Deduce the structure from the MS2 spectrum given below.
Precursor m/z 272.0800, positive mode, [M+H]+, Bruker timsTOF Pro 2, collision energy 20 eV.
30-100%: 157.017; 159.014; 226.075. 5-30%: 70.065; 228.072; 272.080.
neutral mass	271.0724
precursor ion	C11H15ClN3O3+
fragments	226.075 C10H13ClN3O+; 157.017 C6H6ClN2O+; 70.065 C4H8N+
neutral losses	CH2O2 (formic acid (or H2O + CO)) to 226.075
diagnostic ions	70.065 = pyrrolinium (proline/pyrrolidine immonium)
formula	C11H14ClN3O3
rdbe	6
groups	carboxylic acid, amide, pyrrolidine, pyrazole, aryl chloride
smiles	Cc1c(Cl)c(C(=O)N2CCCC2C(=O)O)nn1C
name	(2S)-1-(4-chloro-1,5-dimethyl-1H-pyrazole-3-carbonyl)pyrrolidine-2-carboxylic acid
